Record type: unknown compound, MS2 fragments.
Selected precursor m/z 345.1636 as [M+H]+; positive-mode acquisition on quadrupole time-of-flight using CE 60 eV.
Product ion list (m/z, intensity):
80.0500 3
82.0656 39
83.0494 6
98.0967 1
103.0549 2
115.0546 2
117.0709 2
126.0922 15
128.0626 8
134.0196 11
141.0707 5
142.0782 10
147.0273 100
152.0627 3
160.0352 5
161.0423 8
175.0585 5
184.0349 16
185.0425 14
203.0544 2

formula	C19H24N2O2S
smiles	NC(=O)CC1CCN(C(=O)CCCc2csc3ccccc23)CC1
